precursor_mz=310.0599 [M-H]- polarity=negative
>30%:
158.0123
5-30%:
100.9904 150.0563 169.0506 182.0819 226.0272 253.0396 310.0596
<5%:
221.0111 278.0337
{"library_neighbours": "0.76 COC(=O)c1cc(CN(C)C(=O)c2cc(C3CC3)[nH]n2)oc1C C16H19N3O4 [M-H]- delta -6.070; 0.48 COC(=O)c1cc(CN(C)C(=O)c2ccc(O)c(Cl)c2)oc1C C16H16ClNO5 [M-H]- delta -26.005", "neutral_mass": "311.0673", "formula": "C13H14ClN3O4", "fragments": "278.0337 C12H9ClN3O3-; 182.0819 C9H12NO3-; 158.0123 C5H5ClN3O-; 150.0563 C8H8NO2-; 100.9904 C3H2ClN2-", "groups": "ester, amide, methoxy, furan, pyrazole, aryl chloride", "smiles": "COC(=O)c1cc(CN(C)C(=O)c2[nH]ncc2Cl)oc1C", "instrument": "Bruker timsTOF Pro 2", "collision_energy": "20 eV", "ccs": "259.8"}
